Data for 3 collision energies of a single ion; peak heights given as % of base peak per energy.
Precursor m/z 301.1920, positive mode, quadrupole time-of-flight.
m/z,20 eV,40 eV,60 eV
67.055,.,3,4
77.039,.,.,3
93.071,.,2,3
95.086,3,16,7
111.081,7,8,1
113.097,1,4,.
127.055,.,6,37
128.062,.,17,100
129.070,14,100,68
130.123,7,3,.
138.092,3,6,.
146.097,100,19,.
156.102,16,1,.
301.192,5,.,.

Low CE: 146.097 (C10H12N+) most intense. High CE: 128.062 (C10H8+) most intense.
Question: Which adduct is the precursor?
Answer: [M+H]+
Question: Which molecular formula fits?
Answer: C18H24N2O2
Question: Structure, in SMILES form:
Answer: O=C(NCCC1CCCCO1)NC1C2Cc3ccccc3C21
Question: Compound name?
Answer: 3-{1H,1aH,6H,6aH-cyclopropa[a]inden-1-yl}-1-[2-(oxan-2-yl)ethyl]urea
